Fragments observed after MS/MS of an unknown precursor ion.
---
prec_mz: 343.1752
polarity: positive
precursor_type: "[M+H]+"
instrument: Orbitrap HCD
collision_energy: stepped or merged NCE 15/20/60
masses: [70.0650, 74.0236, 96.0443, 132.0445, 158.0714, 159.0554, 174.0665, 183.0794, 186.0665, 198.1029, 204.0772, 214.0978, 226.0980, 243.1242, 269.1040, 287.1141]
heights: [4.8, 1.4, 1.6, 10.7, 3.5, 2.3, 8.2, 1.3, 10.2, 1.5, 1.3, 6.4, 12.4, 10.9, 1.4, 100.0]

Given [M+H]+, one obtains M = 343.1752 - 1.0073 = 342.1679 Da.
There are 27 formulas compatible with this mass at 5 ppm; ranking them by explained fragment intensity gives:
C18H22N4O3 -3.7 ppm, 100%
C9H24FN8O3P -4.0 ppm, 93%
C12H23N8O2P -0.7 ppm, 90%
C10H24ClFN8O2 -4.5 ppm, 88%
Fragments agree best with C18H22N4O3, which has 10 rings plus double bonds and a -3.7 ppm error.
MS2 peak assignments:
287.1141 C14H15N4O3+, loss of butene (C4H8)
243.1242 C13H15N4O+, loss of a Boc group, as isobutene + CO2 (C5H8O2)
226.0980 C13H12N3O+, loss of C5H11NO2
214.0978 C12H12N3O+, loss of C6H11NO2
186.0665 C10H8N3O+, loss of C8H15NO2
174.0665 C9H8N3O+, loss of C9H15NO2
132.0445 C8H6NO+, loss of C10H17N3O2
Structural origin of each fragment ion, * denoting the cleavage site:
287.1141 *OC(=O)N1CC(Cn2nc(-c3cccnc3)ccc2=O)C1
243.1242 *N1CC(Cn2nc(-c3cccnc3)ccc2=O)C1
226.0980 *CC(C*)Cn1nc(-c2cccnc2)ccc1=O
186.0665 *Cn1nc(-c2cccnc2)ccc1=O
Solution: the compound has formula C18H22N4O3 and SMILES CC(C)(C)OC(=O)N1CC(Cn2nc(-c3cccnc3)ccc2=O)C1.
Isomeric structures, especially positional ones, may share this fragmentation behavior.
